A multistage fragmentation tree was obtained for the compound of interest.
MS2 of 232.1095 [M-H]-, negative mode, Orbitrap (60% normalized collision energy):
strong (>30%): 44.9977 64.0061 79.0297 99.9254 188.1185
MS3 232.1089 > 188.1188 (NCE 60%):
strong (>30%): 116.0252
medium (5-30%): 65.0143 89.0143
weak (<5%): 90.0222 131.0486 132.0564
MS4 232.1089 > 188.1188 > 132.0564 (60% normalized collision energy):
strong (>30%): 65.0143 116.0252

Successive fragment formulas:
C12H14N3O2- -(CO2)-> C11H14N3- -(C4H8)-> C7H6N3-
Question: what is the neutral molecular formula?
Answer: C12H15N3O2
Question: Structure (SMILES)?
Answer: Cn1nc(C(C)(C)C)c2cc(C(=O)O)cnc21
